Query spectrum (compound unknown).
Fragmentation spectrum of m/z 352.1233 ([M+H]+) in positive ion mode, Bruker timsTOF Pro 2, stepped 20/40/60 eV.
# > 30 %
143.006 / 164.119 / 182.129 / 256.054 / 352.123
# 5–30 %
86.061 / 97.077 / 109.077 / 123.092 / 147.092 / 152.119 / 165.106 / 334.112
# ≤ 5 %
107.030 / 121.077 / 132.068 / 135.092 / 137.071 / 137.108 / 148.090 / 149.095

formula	C17H19ClFN3O2
name	2-(2-chloro-4-fluorophenyl)-N-[(2R,3S)-2-(1,3-dimethyl-1H-pyrazol-4-yl)oxolan-3-yl]acetamide
smiles	Cc1nn(C)cc1C1OCCC1NC(=O)Cc1ccc(F)cc1Cl
